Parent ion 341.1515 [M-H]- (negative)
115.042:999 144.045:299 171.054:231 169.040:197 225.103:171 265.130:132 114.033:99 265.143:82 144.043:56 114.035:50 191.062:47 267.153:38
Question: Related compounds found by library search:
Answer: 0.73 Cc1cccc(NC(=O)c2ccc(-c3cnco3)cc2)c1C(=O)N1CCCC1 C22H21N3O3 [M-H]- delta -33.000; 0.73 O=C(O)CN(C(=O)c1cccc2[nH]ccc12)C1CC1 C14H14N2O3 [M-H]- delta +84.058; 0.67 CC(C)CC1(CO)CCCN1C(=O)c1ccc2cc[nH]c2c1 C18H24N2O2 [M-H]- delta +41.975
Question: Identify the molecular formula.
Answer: C19H22N2O4
Question: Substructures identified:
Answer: carboxylic acid; amide; benzene ring; indole; piperidine
Question: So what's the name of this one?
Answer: (2S)-2-[1-(1H-indole-5-carbonyl)piperidin-4-yl]oxolane-3-carboxylic acid
Question: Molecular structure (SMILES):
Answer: O=C(O)C1CCOC1C1CCN(C(=O)c2ccc3[nH]ccc3c2)CC1
Question: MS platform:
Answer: Bruker timsTOF Pro 2
Question: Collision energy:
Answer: 60 eV
Question: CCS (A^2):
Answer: 194.1
